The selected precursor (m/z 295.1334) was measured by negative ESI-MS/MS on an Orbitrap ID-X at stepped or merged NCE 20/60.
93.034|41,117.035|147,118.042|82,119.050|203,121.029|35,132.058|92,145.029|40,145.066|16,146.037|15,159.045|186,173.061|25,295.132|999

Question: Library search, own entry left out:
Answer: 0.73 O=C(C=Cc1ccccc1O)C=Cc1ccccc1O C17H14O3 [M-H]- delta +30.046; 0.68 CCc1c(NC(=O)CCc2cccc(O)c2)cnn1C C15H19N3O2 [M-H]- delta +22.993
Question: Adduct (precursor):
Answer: [M-H]-
Question: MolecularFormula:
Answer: C19H20O3
Question: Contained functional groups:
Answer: ketone, phenol, benzene ring
Question: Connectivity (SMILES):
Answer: c1cc(CCCCC(=O)C=Cc2ccc(O)cc2)ccc1O
